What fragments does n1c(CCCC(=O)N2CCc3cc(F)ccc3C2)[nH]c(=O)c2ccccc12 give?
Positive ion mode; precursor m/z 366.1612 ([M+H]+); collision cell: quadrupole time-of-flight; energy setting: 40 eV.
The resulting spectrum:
152.088|10  161.072|4  173.072|11  187.087|100  206.098|5  215.082|54
